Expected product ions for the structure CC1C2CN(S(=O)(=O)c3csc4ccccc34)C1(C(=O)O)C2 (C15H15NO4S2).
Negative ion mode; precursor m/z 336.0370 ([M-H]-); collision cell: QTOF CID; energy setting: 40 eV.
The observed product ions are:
* 211.9846 | 100 = C8H6NO2S2-
* 133.0114 | 84 = C8H5S-
* 148.0222 | 12
* 77.9647 | 11 = NO2S-
* 164.0178 | 4
* 135.0267 | 4 = C8H7S-
* 196.9738 | 3 = C8H5O2S2-
* 174.0372 | 3
CCS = 172.1
